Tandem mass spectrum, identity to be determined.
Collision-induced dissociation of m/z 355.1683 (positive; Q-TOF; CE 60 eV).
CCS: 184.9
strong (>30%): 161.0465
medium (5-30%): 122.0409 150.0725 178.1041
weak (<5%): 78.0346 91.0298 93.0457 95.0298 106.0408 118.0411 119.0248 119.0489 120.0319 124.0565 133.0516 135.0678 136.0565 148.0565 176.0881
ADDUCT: [M+H]+
NEUTRAL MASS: 354.1604
PRECURSOR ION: C18H20FN6O+
FORMULA: C18H19FN6O
RDBE: 12
SMILES: O=C(Nc1nc2ccccn2n1)NC1CCCN(c2cccc(F)c2)C1
